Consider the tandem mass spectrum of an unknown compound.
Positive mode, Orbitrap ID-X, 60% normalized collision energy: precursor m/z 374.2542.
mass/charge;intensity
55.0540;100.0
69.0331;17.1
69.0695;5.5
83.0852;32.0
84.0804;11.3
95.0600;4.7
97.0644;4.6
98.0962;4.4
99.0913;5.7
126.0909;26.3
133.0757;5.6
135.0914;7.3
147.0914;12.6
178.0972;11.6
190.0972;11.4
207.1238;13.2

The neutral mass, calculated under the [M+H]+ assumption, is 374.2542 - 1.0073 = 373.2469 Da.
11 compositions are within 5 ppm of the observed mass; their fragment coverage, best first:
C20H31N5O2 -2.3 ppm, 100%
C15H32ClN9 0.0 ppm, 76%
C20H39NOS2 -1.0 ppm, 74%
C19H35NO6 +1.3 ppm, 74%
C20H36FNO2S +4.9 ppm, 74%
The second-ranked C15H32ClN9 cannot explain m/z 126.0909, whereas C20H31N5O2 assigns it as C7H12NO+.
C20H31N5O2 was retained as the molecular formula: -2.3 ppm, RDBE 8, best fragment agreement.
Proposed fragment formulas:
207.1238 C10H15N4O+, loss of C10H17NO
126.0909 C7H12NO+, loss of C13H20N4O
83.0852 C6H11+, loss of C14H21N5O2
69.0331 C4H5O+, loss of C16H27N5O
55.0540 C4H7+, loss of C16H25N5O2
Candidate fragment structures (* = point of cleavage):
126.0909 *C(=O)N1CCC(C)CC1
83.0852 *CCC(C)CC*
69.0331 *C(=O)C1CC1
Everything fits CC1CCN(C(=O)N2CC(CNC(=O)C3CC3)C(c3cncn3C)C2)CC1, a C20H31N5O2 molecule.
